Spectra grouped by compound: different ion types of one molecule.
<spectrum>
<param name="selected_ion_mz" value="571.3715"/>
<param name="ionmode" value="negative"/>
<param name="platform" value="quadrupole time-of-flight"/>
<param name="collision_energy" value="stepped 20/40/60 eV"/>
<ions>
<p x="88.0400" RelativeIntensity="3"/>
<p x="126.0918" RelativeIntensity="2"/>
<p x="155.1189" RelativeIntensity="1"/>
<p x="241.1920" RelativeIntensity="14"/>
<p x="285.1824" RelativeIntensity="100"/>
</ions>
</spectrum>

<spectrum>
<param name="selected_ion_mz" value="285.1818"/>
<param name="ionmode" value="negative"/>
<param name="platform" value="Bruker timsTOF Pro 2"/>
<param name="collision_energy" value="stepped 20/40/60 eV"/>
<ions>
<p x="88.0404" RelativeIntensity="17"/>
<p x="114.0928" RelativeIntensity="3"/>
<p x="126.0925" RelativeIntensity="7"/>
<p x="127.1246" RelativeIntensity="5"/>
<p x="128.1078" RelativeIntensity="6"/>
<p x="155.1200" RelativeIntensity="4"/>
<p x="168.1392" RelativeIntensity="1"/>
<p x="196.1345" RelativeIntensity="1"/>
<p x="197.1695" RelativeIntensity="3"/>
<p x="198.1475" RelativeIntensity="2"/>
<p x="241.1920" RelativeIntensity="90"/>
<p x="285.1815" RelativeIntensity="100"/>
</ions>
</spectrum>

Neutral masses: 286.1894 from 571.3715 as [2M-H]-, 286.1891 from 285.1818 as [M-H]-.
FORMULA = C14H26N2O4
FRAGMENTS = from the [M-H]- precursor, 241.1920 C13H25N2O2-; 128.1078 C7H14NO-; 127.1246 C7H15N2-; 126.0925 C7H12NO-; 88.0404 C3H6NO2-
SMILES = CC1CN(C(C(=O)N(C)CC(=O)O)C(C)C)CC(C)O1
